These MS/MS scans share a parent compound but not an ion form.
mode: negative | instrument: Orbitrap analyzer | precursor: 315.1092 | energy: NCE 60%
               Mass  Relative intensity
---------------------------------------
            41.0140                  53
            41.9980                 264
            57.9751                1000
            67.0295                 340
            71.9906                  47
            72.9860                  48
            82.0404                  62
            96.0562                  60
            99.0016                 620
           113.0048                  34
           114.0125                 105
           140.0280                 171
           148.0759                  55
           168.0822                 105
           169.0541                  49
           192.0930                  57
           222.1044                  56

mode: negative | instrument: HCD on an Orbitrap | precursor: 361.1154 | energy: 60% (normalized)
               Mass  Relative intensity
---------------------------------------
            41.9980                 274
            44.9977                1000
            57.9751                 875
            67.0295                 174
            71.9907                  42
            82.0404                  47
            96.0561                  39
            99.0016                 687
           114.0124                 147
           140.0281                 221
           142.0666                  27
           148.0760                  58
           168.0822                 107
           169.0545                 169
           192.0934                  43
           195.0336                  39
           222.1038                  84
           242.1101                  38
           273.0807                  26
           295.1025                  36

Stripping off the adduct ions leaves 316.1165 from 315.1092 as [M-H]-; 316.1172 from 361.1154 as [M+HCOO]-.
Question: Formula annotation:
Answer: C13H18F2N4OS
Question: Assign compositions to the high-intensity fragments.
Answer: from the [M+HCOO]- precursor, 295.1025 C13H16FN4OS-; 67.0295 C3H3N2-; 41.9980 CNO-
Question: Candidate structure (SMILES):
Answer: Cc1nnc(N2CC(NC(=O)C3CCC(F)(F)CC3)C2)s1
